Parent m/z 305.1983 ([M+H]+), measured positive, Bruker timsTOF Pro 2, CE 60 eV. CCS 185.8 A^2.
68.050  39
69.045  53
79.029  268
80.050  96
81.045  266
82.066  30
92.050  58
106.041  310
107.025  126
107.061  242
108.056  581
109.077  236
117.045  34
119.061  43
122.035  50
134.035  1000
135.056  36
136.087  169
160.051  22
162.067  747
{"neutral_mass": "304.1899", "formula": "C16H24N4O2", "smiles": "CC1(C)CC(NC(=O)Nc2cnc(C3CC3)nc2)C(C)(C)O1"}
